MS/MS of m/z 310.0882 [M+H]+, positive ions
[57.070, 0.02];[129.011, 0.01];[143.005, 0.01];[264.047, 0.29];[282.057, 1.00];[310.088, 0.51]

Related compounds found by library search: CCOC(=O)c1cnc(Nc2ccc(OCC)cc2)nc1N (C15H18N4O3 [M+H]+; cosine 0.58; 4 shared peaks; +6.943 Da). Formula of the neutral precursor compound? C15H13F2NO4. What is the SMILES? C(C)OC(=O)c1cn2c3c(c(F)c(F)cc3c1=O)OCC2C. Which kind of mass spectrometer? Orbitrap ID-X. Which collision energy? NCE 20%.
